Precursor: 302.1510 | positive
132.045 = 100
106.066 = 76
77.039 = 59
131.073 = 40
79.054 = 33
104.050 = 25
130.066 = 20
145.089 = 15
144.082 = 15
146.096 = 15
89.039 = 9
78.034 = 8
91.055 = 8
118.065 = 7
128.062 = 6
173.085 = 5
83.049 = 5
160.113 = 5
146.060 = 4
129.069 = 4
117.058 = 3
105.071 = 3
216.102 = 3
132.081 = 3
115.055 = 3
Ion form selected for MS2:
[M+H]+
Enter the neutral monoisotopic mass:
301.1426
Formula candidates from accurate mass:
C16H19N3O3 (+3.6 ppm), C8H23N5O5S (+5.8 ppm), C11H25F2N3S2 (-6.9 ppm); 30 CHNOPSFCl formulas within 10 ppm
Candidate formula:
C16H19N3O3
Telltale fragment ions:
77.039 = phenyl
Assigned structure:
CC(C)(CC(=O)Nc1cccc(Cn2cccn2)c1)C(=O)O
Exam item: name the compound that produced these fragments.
2,2-dimethyl-3-({3-[(1H-pyrazol-1-yl)methyl]phenyl}carbamoyl)propanoic acid
Which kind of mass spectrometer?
Bruker timsTOF Pro 2
Which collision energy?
60 eV
Collision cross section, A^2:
169.0
